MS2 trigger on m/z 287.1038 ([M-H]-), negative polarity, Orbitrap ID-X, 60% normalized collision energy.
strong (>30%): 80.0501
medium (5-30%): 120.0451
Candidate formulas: C15H16N2O4 (+0.2 ppm), C12H20ClF3O2 (+2.4 ppm), C9H22Cl2N4O2 (-3.1 ppm), C16H17FN2S (+5.0 ppm); 18 CHNOPSFCl formulas within 5 ppm
Formula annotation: C15H16N2O4
Interpreted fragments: 120.0451 C7H6NO-; 80.0501 C5H6N-
What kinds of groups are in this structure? carboxylic acid; amide; methoxy; benzene ring
Structure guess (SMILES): c1[nH]cc(C)c1C(=O)NC(C(=O)O)c1ccc(OC)cc1
